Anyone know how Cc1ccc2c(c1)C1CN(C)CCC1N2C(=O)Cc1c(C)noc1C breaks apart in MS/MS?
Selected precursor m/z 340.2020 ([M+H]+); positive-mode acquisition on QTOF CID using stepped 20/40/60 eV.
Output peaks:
mass	I(rel)
68.0496	10
110.0605	18
120.0811	5
144.0813	11
145.0887	6
146.0957	3
157.0893	3
158.0966	8
160.1127	14
172.1123	13
203.1550	8
340.2026	100
Ion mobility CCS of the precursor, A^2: 173.1
